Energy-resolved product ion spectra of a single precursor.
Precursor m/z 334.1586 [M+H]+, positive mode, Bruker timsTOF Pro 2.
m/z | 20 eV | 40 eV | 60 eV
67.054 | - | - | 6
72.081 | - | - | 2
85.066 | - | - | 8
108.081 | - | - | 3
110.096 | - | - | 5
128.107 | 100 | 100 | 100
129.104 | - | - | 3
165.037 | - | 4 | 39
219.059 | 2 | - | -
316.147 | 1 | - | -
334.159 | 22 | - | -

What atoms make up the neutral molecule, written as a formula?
C17H23N3O2S
In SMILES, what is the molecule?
o1c(CN(C)CC2CC(O)C2)nnc1-c1cc2c(s1)CCCC2
